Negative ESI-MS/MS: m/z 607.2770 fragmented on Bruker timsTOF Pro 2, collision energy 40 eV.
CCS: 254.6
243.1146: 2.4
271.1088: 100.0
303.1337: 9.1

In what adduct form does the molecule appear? [2M-H]-. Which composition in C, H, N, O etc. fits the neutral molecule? C16H20N2O4. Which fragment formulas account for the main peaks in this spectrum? 303.1337 C16H19N2O4-, 271.1088 C15H15N2O3-. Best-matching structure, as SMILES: COC(C(=O)N1C2CCC1CC(=O)NC2)c1ccc(O)cc1.
